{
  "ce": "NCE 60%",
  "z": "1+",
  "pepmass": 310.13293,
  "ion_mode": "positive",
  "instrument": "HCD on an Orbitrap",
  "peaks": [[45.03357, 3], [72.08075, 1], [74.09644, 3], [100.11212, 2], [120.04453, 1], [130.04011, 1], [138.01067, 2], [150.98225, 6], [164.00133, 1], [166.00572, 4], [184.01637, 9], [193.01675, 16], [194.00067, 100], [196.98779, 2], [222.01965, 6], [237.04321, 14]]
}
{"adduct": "[M+H]+", "formula": "C15H20ClN3O2", "smiles": "CCN(CC)CCNC(=O)c1cc(C#N)c(Cl)cc1OC"}
